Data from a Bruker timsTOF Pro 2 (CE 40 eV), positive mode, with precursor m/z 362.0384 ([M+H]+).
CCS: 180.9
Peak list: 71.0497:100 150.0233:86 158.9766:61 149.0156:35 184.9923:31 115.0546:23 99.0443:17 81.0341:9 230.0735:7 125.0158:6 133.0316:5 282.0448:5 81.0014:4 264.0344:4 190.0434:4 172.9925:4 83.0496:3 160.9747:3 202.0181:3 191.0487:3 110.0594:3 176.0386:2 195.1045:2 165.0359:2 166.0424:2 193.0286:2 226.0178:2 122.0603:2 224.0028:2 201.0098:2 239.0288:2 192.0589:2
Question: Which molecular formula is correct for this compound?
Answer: C15H17Cl2NO3S
Question: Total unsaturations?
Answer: 7
Question: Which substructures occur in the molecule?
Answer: amide, benzene ring, aryl chloride
Question: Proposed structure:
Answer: CS(=O)(=O)C1(C(=O)NC2CC2c2ccc(Cl)cc2Cl)CCC1
